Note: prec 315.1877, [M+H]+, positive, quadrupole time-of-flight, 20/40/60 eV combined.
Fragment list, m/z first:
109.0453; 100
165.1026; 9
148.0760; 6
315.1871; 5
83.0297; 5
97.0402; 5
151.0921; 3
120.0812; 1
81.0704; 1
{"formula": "C19H23FN2O", "smiles": "CCC(Cc1ccc(F)cc1)NC(=O)C1(C#N)CC12CCCC2"}
